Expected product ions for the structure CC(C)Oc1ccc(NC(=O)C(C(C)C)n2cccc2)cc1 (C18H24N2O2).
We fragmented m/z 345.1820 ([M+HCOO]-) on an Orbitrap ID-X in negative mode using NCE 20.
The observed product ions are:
44.998:11 256.122:8[C15H16N2O2-] 299.177:100[C18H23N2O2-]
